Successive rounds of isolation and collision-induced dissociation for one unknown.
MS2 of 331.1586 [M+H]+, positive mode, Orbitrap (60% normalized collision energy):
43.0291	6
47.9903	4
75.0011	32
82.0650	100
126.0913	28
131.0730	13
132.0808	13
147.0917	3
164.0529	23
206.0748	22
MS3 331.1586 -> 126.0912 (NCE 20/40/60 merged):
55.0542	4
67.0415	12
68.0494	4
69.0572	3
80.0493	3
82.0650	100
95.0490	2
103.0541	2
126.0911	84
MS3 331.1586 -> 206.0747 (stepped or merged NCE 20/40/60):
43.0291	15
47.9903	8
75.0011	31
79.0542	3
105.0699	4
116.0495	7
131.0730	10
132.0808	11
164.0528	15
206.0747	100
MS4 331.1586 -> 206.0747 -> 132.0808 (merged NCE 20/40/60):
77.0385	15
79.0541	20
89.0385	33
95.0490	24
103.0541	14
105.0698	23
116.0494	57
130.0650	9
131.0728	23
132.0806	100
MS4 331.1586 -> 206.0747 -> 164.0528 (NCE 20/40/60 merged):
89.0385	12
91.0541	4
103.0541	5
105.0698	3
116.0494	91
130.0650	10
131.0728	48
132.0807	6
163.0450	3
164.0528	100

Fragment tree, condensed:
C17H23N4OS+ -(C10H11N3S)-> C7H12NO+
C17H23N4OS+ -(C7H11NO)-> C10H12N3S+ -(CH2N2)-> C9H10NS+
1. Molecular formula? C17H22N4OS
2. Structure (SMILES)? c1c(C)cc(C)cc1-c1nnc(NC(=O)CCC2CCNC2)s1
